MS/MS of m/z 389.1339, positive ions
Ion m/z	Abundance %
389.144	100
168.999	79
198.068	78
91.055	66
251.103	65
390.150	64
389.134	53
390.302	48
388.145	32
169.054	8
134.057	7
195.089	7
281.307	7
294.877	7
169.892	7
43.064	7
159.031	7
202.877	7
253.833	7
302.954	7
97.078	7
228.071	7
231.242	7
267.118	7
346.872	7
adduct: [M+H]+
neutral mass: 388.1257
formula: C20H21FN2O3S
smiles: O=C(Nc1cc(N2CCCS2(=O)=O)ccc1F)C1(c2ccccc2)CCC1
instrument: Bruker timsTOF Pro 2
collision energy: 20/40/60 eV combined
ccs: 196.6
